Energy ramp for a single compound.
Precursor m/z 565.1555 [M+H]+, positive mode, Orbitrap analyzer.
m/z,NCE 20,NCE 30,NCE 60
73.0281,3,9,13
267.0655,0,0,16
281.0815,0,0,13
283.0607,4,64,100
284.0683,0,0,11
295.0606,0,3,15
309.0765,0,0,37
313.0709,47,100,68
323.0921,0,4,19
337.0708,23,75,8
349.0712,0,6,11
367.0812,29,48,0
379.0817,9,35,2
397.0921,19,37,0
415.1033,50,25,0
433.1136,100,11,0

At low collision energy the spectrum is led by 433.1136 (C21H21O10+); at high energy, 283.0607 (C16H11O5+) takes over.
Formula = C26H28O14
Name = Isovitexin 2''-O-arabinoside
Smiles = O=c1cc(-c2ccc(O)cc2)oc2cc(O)c(C3OC(CO)C(O)C(O)C3OC3OCC(O)C(O)C3O)c(O)c12
